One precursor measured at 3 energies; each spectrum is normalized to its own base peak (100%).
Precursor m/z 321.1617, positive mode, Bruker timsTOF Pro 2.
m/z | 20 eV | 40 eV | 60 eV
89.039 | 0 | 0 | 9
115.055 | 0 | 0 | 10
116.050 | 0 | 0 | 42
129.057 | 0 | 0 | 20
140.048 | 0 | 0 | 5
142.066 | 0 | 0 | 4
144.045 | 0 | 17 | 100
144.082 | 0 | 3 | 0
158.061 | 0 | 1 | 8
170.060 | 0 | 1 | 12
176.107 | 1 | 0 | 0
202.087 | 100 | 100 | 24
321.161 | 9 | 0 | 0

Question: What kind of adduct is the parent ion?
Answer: [M+H]+
Question: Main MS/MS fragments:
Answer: 170.060 C11H8NO+; 144.045 C9H6NO+; 129.057 C9H7N+; 116.050 C8H6N+; 115.055 C6H8FO+
Question: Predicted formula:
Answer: C17H21FN2O3
Question: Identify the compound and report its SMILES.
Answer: COCCn1cc(C(=O)N2CC(F)CC2CO)c2ccccc21
Question: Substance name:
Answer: [(2S,4S)-4-fluoro-1-[1-(2-methoxyethyl)-1H-indole-3-carbonyl]pyrrolidin-2-yl]methanol
